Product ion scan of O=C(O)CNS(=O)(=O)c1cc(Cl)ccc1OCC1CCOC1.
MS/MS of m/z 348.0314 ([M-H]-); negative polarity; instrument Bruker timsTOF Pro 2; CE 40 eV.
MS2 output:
**high (over 30%)** 126.995 [C6H4ClO-]
**mid (5 to 30%)** 205.968 [C6H5ClNO3S-] 290.027 [C11H13ClNO4S-]
**low (up to 5%)** 111.001 [C6H4Cl-] 187.958 [C6H3ClNO2S-]
Ion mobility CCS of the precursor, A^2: 175.5
